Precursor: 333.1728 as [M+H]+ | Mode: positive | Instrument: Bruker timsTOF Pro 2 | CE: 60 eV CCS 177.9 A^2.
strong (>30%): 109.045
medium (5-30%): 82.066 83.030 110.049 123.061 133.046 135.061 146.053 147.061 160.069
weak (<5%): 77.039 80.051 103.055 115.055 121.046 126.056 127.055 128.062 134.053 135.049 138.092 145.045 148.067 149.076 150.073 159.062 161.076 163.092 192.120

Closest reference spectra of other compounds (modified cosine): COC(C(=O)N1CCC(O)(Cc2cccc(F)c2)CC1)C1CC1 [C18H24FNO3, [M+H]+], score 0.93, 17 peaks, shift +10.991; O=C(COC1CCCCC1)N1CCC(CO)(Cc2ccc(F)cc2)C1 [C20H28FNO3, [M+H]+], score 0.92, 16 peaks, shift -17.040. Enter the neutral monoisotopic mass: 332.1649. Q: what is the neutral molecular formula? C17H21FN4O2. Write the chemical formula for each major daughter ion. 147.061 C10H8F+; 146.053 C10H7F+; 135.061 C9H8F+; 109.045 C7H6F+; 82.066 C5H8N+. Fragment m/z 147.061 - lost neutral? C7H14N4O2. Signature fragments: 109.045 = fluorobenzyl. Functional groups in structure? amide; alcohol; benzene ring; piperidine; aryl fluoride. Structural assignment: O=C(CCn1cncn1)N1CCC(O)(Cc2cccc(F)c2)CC1.
